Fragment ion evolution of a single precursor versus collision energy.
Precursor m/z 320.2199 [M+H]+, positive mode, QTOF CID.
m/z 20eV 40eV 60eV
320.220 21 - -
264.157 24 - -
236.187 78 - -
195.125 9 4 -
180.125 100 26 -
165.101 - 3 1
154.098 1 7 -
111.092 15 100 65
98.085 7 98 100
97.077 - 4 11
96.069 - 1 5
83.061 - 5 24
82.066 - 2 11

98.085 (C5H10N2+) becomes the base peak at high energy, while 180.125 (C8H14N5+) holds that role at low energy.
fragments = 264.157 C11H18N7O+; 236.187 C12H22N5+; 180.125 C8H14N5+; 111.092 C6H11N2+; 98.085 C5H10N2+; 97.077 C5H9N2+; 83.061 C4H7N2+; 82.066 C5H8N+
formula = C15H25N7O
smiles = Cc1noc(C2CN(Cc3ncnn3C(C)(C)C)CCN2C)n1
